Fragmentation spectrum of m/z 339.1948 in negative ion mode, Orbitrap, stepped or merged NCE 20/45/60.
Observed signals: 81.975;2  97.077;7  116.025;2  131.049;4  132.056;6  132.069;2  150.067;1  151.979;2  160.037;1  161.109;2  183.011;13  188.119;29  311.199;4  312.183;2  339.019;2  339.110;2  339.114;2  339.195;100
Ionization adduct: [M-H]-. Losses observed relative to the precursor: CO (carbon monoxide) to 311.199. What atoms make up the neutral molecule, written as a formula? C18H24N6O. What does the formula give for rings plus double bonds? 10. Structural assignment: CCC(C)n1ncc2c(C(=O)Nc3c(C)nn(C)c3C)cc(C)nc21.
